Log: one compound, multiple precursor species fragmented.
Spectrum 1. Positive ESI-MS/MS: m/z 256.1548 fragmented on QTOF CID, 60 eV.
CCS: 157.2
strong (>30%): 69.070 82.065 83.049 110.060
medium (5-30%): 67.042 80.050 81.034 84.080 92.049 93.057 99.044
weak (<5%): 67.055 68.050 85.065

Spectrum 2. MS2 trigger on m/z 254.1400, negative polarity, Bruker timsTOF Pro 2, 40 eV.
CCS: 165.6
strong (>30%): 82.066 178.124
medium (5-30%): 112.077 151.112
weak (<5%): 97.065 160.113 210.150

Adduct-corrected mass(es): 255.1475 from 256.1548 as [M+H]+; 255.1473 from 254.1400 as [M-H]-.
Q: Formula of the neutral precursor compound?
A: C13H21NO4
Q: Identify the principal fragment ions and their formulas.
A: from the [M-H]- precursor, 178.124 C11H16NO-; 151.112 C10H15O-; 112.077 C6H10NO-; 82.066 C5H8N-
Q: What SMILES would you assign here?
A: COCC1(C(=O)O)CCN(C(=O)C2CCCC2)C1
Q: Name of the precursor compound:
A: 1-cyclopentanecarbonyl-3-(methoxymethyl)pyrrolidine-3-carboxylic acid
